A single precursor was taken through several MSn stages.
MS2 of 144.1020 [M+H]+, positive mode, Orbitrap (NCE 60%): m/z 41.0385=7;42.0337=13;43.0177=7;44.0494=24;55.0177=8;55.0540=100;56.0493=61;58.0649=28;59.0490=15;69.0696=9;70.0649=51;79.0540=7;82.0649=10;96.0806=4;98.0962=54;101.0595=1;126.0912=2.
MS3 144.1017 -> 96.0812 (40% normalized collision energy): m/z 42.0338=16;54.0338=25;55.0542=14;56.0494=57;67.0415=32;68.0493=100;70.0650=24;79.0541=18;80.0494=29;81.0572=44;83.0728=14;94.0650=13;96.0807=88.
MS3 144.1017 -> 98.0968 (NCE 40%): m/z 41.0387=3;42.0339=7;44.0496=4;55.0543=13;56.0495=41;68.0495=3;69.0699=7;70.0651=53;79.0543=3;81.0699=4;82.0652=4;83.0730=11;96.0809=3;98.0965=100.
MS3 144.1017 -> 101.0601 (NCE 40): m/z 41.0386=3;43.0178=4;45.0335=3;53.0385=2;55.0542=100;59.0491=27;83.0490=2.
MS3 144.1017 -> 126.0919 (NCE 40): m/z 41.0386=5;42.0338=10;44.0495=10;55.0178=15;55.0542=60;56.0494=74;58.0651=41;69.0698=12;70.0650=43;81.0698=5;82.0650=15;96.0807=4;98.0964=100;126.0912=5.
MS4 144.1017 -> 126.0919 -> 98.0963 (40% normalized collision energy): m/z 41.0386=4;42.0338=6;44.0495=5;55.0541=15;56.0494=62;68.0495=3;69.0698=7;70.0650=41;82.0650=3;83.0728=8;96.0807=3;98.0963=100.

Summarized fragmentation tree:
C7H14NO2+ -(CH4O2)-> C6H10N+
C7H14NO2+ -(CH2O2)-> C6H12N+
C7H14NO2+ -(C2H5N)-> C5H9O2+
C7H14NO2+ -(H2O)-> C7H12NO+ -(CO)-> C6H12N+
1. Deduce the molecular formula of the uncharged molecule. C7H13NO2
2. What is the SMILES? CC1NCCCC1C(=O)O
